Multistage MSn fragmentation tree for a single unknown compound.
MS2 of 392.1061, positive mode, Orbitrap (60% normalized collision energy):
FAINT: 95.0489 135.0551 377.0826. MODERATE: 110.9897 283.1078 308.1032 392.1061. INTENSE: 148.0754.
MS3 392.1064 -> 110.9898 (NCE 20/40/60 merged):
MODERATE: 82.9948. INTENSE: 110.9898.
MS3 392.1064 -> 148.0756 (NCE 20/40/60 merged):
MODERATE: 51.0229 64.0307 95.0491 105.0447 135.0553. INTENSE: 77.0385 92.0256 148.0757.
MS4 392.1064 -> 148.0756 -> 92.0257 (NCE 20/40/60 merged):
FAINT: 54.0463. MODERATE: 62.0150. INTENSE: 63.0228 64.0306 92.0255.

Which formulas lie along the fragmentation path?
C21H18N3O3S+ -(C16H15N3O2)-> C5H3OS+
1. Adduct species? [M+H]+
2. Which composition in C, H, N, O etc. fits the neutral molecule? C21H17N3O3S
3. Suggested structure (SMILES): COc1ccc(-n2c(C)nc3ccc(NC(=O)c4cccs4)cc3c2=O)cc1
